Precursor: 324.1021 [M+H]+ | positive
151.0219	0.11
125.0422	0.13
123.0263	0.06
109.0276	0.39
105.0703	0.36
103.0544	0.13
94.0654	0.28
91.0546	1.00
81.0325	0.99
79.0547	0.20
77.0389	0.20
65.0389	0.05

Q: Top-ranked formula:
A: C14H17N3O4S
Q: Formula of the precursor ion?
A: C14H18N3O4S+
Q: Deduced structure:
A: CCOC(=O)c1cc(NS(=O)(=O)c2cc(C)ccc2C)[nH]n1
Q: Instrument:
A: Bruker timsTOF Pro 2
Q: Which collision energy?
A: 60 eV
Q: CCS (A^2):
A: 178.3
